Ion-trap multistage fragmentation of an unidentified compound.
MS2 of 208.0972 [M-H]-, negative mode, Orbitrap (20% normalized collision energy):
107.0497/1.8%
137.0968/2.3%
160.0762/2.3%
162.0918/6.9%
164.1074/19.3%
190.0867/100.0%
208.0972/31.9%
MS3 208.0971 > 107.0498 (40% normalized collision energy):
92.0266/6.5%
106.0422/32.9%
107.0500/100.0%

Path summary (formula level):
C11H14NO3- -(C4H7NO2)-> C7H7O-
Q: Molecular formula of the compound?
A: C11H15NO3
Q: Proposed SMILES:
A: O=C(O)C1CC=CCC1C(=O)NC1CC1
Q: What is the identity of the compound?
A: 6-(cyclopropylcarbamoyl)cyclohex-3-ene-1-carboxylic Acid
